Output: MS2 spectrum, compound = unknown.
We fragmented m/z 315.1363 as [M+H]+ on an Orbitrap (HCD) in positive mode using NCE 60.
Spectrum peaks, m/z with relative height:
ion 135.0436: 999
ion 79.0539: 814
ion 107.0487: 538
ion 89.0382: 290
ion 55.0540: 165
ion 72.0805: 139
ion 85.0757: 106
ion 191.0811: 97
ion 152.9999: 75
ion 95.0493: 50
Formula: C14H22N2O4S
Smiles: C(CN)C(C)NS(=O)(=O)c1cccc(CC(=O)OCC)c1
